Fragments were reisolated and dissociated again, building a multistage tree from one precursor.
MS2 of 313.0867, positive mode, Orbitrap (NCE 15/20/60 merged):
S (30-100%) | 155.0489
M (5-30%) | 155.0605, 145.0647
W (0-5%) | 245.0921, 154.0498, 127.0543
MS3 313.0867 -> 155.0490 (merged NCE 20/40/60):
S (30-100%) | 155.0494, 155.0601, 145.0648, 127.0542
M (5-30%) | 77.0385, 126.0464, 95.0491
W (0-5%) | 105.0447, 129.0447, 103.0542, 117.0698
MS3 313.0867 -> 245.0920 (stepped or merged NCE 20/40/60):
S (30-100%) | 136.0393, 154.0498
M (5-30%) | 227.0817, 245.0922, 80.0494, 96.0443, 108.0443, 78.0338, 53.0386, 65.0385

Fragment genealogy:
C14H13N6OS+ -(C3H6N6S)-> C11H7O+
- which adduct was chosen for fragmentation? [M+H]+
- Candidate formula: C14H12N6OS
- Connectivity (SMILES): Cn1nnc(NC(=S)NC(=O)c2ccc3ccccc3c2)n1
